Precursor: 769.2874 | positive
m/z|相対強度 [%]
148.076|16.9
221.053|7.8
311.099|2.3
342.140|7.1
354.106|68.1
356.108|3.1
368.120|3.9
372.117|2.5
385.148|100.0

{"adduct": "[2M+H]+", "formula": "C20H18F2N4O2", "fragments": "368.120 C20H16F2N3O2+; 148.076 C9H10NO+", "smiles": "CNC(=O)c1cccc(CNC(=O)c2nn(-c3c(F)cccc3F)cc2C)c1", "name": "1-(2,6-difluorophenyl)-4-methyl-N-{[3-(methylcarbamoyl)phenyl]methyl}-1H-pyrazole-3-carboxamide", "instrument": "Bruker timsTOF Pro 2", "collision_energy": "40 eV", "ccs": "252.8"}
